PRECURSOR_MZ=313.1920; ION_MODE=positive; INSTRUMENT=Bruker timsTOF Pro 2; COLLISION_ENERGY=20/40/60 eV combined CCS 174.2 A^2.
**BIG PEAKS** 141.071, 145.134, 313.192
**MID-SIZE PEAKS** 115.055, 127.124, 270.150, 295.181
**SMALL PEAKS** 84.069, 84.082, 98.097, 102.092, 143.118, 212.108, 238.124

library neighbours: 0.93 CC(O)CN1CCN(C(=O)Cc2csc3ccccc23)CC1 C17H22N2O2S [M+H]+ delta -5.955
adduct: [M+H]+
neutral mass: 312.1838
formula: C19H24N2O2
precursor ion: C19H25N2O2+
fragments: 295.181 C19H23N2O+; 270.150 C17H20NO2+; 145.134 C7H17N2O+; 141.071 C11H9+; 127.124 C7H15N2+
smiles: CC(O)CN1CCN(C(=O)Cc2ccc3ccccc3c2)CC1
